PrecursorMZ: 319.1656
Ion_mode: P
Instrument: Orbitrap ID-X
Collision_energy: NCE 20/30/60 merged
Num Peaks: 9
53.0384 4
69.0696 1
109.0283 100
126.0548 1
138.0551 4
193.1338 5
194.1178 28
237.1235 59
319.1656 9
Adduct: [M+H]+
Formula: C17H22N2O4
Smiles: Cc1ccc(C(=O)NCC(C)(C)CNC(=O)c2ccc(C)o2)o1
Name: N-{2,2-dimethyl-3-[(5-methyl-2-furoyl)amino]propyl}-5-methyl-2-furamide
